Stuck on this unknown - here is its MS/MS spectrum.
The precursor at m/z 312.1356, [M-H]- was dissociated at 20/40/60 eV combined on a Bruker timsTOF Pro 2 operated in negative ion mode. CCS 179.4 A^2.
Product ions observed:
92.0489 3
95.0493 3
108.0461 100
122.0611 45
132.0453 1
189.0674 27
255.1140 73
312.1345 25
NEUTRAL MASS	313.1426
PRECURSOR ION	C17H18N3O3-
FRAGMENTS	255.1140 C15H15N2O2-; 189.0674 C10H9N2O2-; 122.0611 C7H8NO-; 108.0461 C6H6NO-
FORMULA	C17H19N3O3
RDBE	10
GROUPS	amide; benzene ring; pyridine
NAME	N-methyl-2-[2-(4-methyl-2-oxo-1,2-dihydropyridin-1-yl)acetamido]-2-phenylacetamide
SMILES	CNC(=O)C(NC(=O)Cn1ccc(C)cc1=O)c1ccccc1
